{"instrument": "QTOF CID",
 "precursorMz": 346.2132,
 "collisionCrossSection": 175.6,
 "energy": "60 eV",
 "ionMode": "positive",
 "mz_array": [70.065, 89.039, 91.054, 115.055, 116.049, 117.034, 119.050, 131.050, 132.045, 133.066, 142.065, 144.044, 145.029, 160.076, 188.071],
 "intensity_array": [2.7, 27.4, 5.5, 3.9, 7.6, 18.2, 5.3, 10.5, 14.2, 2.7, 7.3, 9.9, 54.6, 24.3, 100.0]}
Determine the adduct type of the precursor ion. [M+H]+
Molecular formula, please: C19H27N3O3
Proposed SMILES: C1COCC(C)(C)N1CCNC(=O)C1CN(C)C(=O)c2ccccc21
